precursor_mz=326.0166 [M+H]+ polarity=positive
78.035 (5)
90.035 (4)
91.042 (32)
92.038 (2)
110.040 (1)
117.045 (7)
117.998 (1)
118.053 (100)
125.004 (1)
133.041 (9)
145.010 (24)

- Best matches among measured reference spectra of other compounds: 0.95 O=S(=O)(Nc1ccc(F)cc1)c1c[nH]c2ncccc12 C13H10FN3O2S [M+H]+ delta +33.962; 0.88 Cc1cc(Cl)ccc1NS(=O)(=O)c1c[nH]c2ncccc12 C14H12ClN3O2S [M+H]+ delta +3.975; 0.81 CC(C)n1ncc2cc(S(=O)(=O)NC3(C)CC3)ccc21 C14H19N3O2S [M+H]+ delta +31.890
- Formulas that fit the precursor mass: C13H9ClFN3O2S (+1.6 ppm), C9H11NO10S (-3.2 ppm), C8H3F4N5O5 (+7.1 ppm); 85 CHNOPSFCl formulas within 10 ppm
- Give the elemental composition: C13H9ClFN3O2S
- Annotate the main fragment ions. 117.045 C7H5N2+
- Elucidated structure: O=S(=O)(Nc1ccc(Cl)cc1F)c1c[nH]c2ncccc12
- Instrument: Bruker timsTOF Pro 2
- Which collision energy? 60 eV
- Collision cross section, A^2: 170.3
